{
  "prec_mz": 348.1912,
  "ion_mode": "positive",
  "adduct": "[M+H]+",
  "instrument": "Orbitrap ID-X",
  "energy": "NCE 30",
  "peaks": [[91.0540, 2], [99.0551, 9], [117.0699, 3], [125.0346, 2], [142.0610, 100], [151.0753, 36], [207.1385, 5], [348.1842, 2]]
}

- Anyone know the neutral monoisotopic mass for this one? 347.1845
- Precursor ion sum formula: C18H26N3O4+
- Looking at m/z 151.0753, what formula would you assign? C9H11O2+
- Fingerprint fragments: 91.0540 = benzyl/tropylium
- Formula: C18H25N3O4
- Identify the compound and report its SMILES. C(=O)(NC(C)c1ccc(OCCCC)c(OC)c1)c1cc(=O)[nH]n1C
